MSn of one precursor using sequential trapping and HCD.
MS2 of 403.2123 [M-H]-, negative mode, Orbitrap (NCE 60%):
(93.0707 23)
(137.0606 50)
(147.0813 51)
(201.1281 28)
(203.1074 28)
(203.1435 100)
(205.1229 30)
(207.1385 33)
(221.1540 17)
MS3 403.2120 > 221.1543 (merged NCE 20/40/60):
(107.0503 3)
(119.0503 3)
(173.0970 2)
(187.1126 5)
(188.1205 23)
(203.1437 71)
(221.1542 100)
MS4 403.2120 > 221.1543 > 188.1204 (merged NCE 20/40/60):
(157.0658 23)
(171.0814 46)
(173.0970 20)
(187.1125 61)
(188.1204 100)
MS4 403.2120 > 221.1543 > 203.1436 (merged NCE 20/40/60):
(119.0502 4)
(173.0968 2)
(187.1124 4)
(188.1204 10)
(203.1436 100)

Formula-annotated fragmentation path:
C23H31O6- -(C9H10O4)-> C14H21O2- -(CH5O)-> C13H16O-
C23H31O6- -(C9H10O4)-> C14H21O2- -(H2O)-> C14H19O-
{"formula": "C23H32O6", "smiles": "CC=CC=CC=CC(=O)OC1C=C(CO)C(O)(C(=O)O)C2(C)CCCC(C)(C)C12", "name": "Ustusoic acid A", "reported_from": "Aspergillus ustus"}
